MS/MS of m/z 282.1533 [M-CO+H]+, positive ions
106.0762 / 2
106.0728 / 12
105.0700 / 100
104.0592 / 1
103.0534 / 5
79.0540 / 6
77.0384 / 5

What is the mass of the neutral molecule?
309.1399
Candidate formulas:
C13H22ClF2N3O (-3.3 ppm), C16H23NO3S (+3.5 ppm), C15H26Cl2FN (-5.5 ppm), C9H20FN7O2S (+8.5 ppm); 24 CHNOPSFCl formulas within 10 ppm
What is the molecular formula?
C16H23NO3S
The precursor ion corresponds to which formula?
C15H24NO2S+
What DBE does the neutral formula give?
6
In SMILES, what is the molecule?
CCCN(C(=O)Cc1ccccc1C)C1CCS(=O)(=O)C1
Common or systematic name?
N-(1,1-dioxo-1lambda6-thiolan-3-yl)-2-(2-methylphenyl)-N-propylacetamide
Instrument:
Bruker timsTOF Pro 2
Which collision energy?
40 eV
Collision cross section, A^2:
161.9
